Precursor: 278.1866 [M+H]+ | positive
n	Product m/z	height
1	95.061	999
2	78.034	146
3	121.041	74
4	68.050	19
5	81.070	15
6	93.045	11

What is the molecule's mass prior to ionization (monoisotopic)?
277.1790
Formula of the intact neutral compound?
C15H23N3O2
Key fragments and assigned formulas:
121.041 C6H5N2O+; 95.061 C5H7N2+; 78.034 C5H4N+
Please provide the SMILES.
CC(CO)(NC(=O)Nc1ccncc1)C1CCCCC1
Which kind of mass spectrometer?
Bruker timsTOF Pro 2
Energy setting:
60 eV
CCS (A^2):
170.0
